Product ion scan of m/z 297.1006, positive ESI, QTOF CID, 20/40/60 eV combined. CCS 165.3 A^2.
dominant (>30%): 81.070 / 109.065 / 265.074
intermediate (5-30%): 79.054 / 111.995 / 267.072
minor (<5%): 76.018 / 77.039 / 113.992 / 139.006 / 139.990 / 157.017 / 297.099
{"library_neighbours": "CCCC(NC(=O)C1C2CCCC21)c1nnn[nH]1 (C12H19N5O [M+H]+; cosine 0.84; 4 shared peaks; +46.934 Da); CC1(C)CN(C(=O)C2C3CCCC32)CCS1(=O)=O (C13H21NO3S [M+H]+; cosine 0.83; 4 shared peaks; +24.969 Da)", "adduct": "[M+H]+", "candidate_formulas": "C14H17ClN2O3 (+1.9 ppm), C9H17ClF4N2O2 (+6.3 ppm), C14H20Cl2F2 (+7.8 ppm); 41 CHNOPSFCl formulas within 10 ppm", "formula": "C14H17ClN2O3", "fragments": "265.074 C13H14ClN2O2+, 111.995 C5H3ClN+, 109.065 C7H9O+, 81.070 C6H9+, 79.054 C6H7+, 77.039 C6H5+", "smiles": "COC(=O)C1CCCCC1NC(=O)c1ccc(Cl)cn1"}
